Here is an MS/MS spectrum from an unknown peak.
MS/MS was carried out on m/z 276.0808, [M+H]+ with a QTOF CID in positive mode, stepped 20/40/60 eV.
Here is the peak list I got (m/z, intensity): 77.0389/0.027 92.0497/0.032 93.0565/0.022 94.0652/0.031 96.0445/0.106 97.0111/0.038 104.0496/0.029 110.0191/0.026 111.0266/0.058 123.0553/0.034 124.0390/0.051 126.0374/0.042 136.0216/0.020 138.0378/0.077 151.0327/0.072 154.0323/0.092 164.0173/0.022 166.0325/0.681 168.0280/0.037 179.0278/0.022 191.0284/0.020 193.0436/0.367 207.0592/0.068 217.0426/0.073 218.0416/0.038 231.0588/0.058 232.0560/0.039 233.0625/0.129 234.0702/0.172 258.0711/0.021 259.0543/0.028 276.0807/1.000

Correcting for [M+H]+, the parent compound comes out at 276.0808 - 1.0073 = 275.0735 Da.
A 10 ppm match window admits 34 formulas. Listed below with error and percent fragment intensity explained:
C10H14FN3O3S -1.7 ppm, 94%
C13H13N3O2S +2.5 ppm, 96%
C8H14ClN7S +5.6 ppm, 85%
Rather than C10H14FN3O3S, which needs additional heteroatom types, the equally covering C13H13N3O2S is selected (+2.5 ppm, RDBE 9).
Fragment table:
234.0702 C11H12N3OS+, loss of C2H2O
232.0560 C11H10N3OS+, loss of C2H4O
193.0436 C9H9N2OS+, loss of C4H5NO
151.0327 C7H7N2S+, loss of C6H7NO2
96.0445 C5H6NO+, loss of C8H8N2OS
The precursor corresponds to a C13H13N3O2S species with structure Cc1cc(Cc2nc3sc(C)c(C)c3c(=O)[nH]2)no1.
